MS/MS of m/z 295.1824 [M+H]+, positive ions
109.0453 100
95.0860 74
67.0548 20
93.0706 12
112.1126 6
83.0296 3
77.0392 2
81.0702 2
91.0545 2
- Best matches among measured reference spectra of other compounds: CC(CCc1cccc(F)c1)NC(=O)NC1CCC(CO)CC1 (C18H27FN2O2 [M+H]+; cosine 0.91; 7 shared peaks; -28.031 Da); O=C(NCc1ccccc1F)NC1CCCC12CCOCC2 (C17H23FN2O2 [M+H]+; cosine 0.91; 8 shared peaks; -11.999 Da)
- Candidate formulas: C18H27ClO (+0.3 ppm), C16H23FN2O2 (+2.6 ppm), C13H27FN2O2S (-8.9 ppm); 14 CHNOPSFCl formulas within 10 ppm
- Elemental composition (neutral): C16H23FN2O2
- Assign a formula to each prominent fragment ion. 112.1126 C7H14N+; 109.0453 C7H6F+; 95.0860 C7H11+; 67.0548 C5H7+
- Diagnostic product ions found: 109.0453 = fluorobenzyl, 91.0545 = benzyl/tropylium
- Top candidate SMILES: COCCC1(CNC(=O)NCc2ccc(F)cc2)CCC1
- Instrument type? Bruker timsTOF Pro 2
- Which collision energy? 40 eV
- Collision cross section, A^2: 166.8
